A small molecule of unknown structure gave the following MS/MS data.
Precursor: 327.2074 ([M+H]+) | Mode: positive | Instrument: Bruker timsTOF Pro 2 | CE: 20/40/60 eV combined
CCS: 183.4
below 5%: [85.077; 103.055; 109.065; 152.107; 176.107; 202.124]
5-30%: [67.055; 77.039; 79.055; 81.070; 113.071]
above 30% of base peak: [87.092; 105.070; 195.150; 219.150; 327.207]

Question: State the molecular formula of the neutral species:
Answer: C20H26N2O2
Question: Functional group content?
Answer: amide, benzene ring, piperazine
Question: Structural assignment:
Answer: Cc1ccc(CC(=O)N2CCN(C(=O)CC3C=CCC3)CC2)cc1
